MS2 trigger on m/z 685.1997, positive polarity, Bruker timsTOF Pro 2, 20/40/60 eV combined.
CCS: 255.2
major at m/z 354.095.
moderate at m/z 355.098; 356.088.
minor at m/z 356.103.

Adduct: [2M+Na]+
Formula: C15H19F2NO3S
Rdbe: 6
